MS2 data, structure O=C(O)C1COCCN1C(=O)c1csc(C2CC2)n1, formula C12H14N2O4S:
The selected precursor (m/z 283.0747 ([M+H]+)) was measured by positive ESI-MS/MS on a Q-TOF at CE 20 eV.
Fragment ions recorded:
{86.0599, 0.23} C4H8NO+ / {152.0171, 1.00} C7H6NOS+ / {154.0135, 0.07} / {170.0271, 0.19} / {237.0697, 0.73} C11H13N2O2S+ / {283.0751, 0.47} C12H15N2O4S+
